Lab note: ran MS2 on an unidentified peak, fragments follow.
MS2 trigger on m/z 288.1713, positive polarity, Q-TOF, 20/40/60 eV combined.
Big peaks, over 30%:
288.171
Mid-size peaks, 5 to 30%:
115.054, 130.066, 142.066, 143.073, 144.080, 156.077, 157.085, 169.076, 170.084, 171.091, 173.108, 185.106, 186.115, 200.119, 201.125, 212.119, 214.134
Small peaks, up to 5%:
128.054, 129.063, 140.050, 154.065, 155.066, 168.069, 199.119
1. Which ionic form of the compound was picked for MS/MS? [M+H]+
2. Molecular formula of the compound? C16H21N3O2
3. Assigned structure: CCOCC(=O)NCc1cc(N(C)C)nc2ccccc12
